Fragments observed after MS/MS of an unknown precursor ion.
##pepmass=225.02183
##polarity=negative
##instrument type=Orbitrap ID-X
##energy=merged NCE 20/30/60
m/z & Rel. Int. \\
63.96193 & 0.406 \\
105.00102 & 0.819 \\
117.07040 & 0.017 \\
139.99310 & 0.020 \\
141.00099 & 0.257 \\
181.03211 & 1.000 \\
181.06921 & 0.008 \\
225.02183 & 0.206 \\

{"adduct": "[M-H]-", "formula": "C10H10O4S", "smiles": "O=C(O)c1ccc(S(=O)(=O)C2CC2)cc1"}
